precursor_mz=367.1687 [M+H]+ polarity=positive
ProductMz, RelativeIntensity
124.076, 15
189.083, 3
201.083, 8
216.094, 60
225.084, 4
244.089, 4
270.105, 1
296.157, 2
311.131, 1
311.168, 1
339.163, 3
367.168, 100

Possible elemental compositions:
C19H19FN6O (+2.7 ppm), C11H23FN8O3S (+4.5 ppm), C14H28ClN4O3P (+7.3 ppm); 75 CHNOPSFCl formulas within 10 ppm
So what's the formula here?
C19H19FN6O
Ion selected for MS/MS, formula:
C19H20FN6O+
Major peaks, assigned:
244.089 C13H11FN3O+; 216.094 C12H11FN3+; 201.083 C12H10FN2+; 189.083 C11H10FN2+
Contained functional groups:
amide, benzene ring, imidazole, aryl fluoride
What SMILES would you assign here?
c1cc(-n2cnc3c2CCN(C(=O)c2cn(C4CCC4)nn2)C3)ccc1F
Compound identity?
1-cyclobutyl-4-[1-(4-fluorophenyl)-1H,4H,5H,6H,7H-imidazo[4,5-c]pyridine-5-carbonyl]-1H-1,2,3-triazole
Instrument:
Bruker timsTOF Pro 2
CE:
20 eV
Collision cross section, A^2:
195.9
